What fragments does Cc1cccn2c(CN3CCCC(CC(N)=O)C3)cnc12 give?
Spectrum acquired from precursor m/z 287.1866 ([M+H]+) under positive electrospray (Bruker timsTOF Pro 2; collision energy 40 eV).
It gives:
Tall | 126.0920 [C7H12NO+]	133.0765 [C8H9N2+]	145.0765 [C9H9N2+]	155.1184 [C8H15N2O+]
Medium | 96.0817 [C6H10N+]	112.0764 [C6H10NO+]	138.0921 [C8H12NO+]
Short | 70.0658 [C4H8N+]	81.0708 [C6H9+]	92.0503 [C6H6N+]	109.0657 [C7H9O+]	110.0970 [C7H12N+]	120.0815 [C8H10N+]	124.0759 [C7H10NO+]
